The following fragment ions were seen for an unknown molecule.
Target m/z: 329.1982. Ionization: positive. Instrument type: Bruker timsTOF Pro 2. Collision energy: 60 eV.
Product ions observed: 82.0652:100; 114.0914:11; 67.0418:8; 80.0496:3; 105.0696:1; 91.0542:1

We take [M+H]+, so the intact neutral weighs 329.1982 - 1.0073 = 328.1909 Da.
Taking C18H24N4O2 from the 28 candidates at 10 ppm (+3.0 ppm error, RDBE 9).
Annotated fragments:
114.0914 C6H12NO+, loss of C12H13N3O
82.0652 C5H8N+, loss of C13H17N3O2
80.0496 C5H6N+, loss of C13H19N3O2
67.0418 C4H5N+, loss of C14H20N3O2
Substructures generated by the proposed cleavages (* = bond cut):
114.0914 *C1CC(OC)CN1C
82.0652 *C1CC(*)N(C)C1
80.0496 *C1CC(*)N(C)C1
Pretty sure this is (2S,4S)-4-methoxy-1-methyl-N-({2-[(1H-pyrazol-1-yl)methyl]phenyl}methyl)pyrrolidine-2-carboxamide, C18H24N4O2, SMILES COC1CC(C(=O)NCc2ccccc2Cn2cccn2)N(C)C1.
